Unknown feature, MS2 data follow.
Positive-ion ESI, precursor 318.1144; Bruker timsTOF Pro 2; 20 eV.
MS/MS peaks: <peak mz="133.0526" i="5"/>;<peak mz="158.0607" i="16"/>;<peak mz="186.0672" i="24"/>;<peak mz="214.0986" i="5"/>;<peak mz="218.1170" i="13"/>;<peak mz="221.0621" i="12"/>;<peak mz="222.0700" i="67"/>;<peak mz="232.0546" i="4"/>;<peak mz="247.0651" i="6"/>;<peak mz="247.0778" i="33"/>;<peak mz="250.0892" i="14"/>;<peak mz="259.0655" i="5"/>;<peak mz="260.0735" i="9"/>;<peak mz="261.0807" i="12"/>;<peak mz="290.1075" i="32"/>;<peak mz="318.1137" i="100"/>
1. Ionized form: [M+H]+
2. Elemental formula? C13H15N7OS
3. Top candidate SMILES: n1c(CSc2nnc(-c3ccc(OC)cc3)n2C)nnn1C
